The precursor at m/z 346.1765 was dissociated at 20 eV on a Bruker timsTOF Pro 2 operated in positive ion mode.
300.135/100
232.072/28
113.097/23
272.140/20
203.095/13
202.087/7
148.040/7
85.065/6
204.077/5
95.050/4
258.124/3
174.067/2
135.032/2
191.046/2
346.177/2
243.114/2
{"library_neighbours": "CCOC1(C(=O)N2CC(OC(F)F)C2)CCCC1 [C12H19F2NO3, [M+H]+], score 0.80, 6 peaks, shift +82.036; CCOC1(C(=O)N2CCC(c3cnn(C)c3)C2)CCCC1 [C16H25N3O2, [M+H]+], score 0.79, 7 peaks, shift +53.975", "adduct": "[M+H]+", "neutral_mass": "345.1689", "candidate_formulas": "C18H23N3O4 (+1.1 ppm), C9H22F3N9S (+6.2 ppm), C13H29FNO6P (-7.0 ppm), C10H24FN5O7 (+9.4 ppm); 47 CHNOPSFCl formulas within 10 ppm", "formula": "C18H23N3O4", "fragments": "300.135 C16H18N3O3+, 272.140 C15H18N3O2+, 232.072 C11H10N3O3+, 203.095 C12H13NO2+, 113.097 C7H13O+", "smiles": "CCOC1(C(=O)Nc2ccc(OCc3nc(C)no3)cc2)CCCC1"}
